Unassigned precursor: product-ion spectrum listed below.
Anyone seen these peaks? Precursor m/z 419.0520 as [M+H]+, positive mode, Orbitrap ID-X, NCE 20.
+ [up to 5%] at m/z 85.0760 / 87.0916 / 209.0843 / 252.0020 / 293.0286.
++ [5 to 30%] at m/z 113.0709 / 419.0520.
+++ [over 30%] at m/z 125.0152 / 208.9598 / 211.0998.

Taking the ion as [M+H]+, the neutral mass is 419.0520 - 1.0073 = 418.0447 Da.
Allowing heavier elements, C20H20BrClN2O fits at -0.1 ppm (RDBE 11).
Fragment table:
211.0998 C11H16ClN2+, loss of C9H5BrO
208.9598 C9H6BrO+, loss of C11H15ClN2
125.0152 C7H6Cl+, loss of C13H15BrN2O; chlorobenzyl
113.0709 C5H9N2O+, loss of C15H12BrCl
Substructures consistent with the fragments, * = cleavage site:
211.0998 *N1CCN(Cc2ccc(Cl)cc2)CC1
208.9598 *C(=O)C=Cc1ccc(Br)cc1
125.0152 *Cc1ccc(Cl)cc1
113.0709 *C(=O)N1CCN(*)CC1
The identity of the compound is c1cc(CN2CCN(C(=O)C=Cc3ccc(Br)cc3)CC2)ccc1Cl, formula C20H20BrClN2O.
